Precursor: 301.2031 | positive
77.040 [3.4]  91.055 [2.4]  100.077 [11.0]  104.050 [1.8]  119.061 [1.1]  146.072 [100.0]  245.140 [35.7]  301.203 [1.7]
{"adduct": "[M+H]+", "formula": "C17H24N4O", "neutral_losses": "C4H8 (butene) to 245.140", "groups": "secondary amine; benzene ring", "smiles": "CC(C)(C)OC1CC(NCc2nncn2-c2ccccc2)C1", "name": "3-(tert-butoxy)-N-[(4-phenyl-4H-1,2,4-triazol-3-yl)methyl]cyclobutan-1-amine", "instrument": "Bruker timsTOF Pro 2", "collision_energy": "20/40/60 eV combined", "ccs": "172.8"}
